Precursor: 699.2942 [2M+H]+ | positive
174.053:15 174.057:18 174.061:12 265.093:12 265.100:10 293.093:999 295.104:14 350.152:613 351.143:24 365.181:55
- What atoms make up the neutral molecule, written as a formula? C20H19N3O3
- Peak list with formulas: 350.152 C20H20N3O3+, 293.093 C17H13N2O3+
- Present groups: amide; lactam; benzene ring
- 2D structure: c1ccc(C(=O)NC2CC2)cc1NC(=O)c1ccc2c(c1)CCC(=O)N2
- MS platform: Bruker timsTOF Pro 2
- Energy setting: 20/40/60 eV combined
- Collision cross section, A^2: 269.0
